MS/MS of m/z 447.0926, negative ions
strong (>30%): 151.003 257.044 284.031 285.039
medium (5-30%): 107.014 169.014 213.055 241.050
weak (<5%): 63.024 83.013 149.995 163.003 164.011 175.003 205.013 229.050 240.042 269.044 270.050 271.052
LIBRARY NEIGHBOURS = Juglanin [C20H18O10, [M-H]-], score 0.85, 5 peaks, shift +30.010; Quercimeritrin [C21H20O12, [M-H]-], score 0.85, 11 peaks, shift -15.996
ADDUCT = [M-H]-
FORMULA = C21H20O11
RDBE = 12
NP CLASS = Shikimates and Phenylpropanoids > Flavonoids
SMILES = O=c1c(O)c(-c2ccc(O)cc2)oc2cc(OC3OC(CO)C(O)C(O)C3O)cc(O)c12
REPORTED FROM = Sedum sarmentosum, Maclura pomifera and 30 more
INSTRUMENT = Orbitrap ID-X
COLLISION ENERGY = NCE 45%
